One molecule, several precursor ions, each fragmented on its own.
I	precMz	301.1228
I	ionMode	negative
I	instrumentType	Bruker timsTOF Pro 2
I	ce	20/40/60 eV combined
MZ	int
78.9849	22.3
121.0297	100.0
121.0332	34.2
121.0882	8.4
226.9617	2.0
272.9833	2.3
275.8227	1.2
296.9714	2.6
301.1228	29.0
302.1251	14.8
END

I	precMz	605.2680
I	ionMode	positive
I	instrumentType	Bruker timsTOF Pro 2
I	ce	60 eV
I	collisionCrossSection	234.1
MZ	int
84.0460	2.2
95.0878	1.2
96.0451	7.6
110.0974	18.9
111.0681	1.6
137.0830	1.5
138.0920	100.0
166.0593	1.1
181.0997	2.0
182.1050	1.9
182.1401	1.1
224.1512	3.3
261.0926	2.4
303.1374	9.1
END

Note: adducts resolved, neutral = 302.1301 from 301.1228 as [M-H]-, 302.1304 from 605.2680 as [2M+H]+.
Q: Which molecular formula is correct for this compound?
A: C13H22N2O4S
Q: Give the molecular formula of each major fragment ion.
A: from the [M-H]- precursor, 121.0332 C4H9O2S-; 121.0297 C7H5O2-; 78.9849 CH3O2S-
Q: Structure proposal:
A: N1(C2CC2C)CC(NC(=O)C(C)(C)S(C)(=O)=O)CC1=O
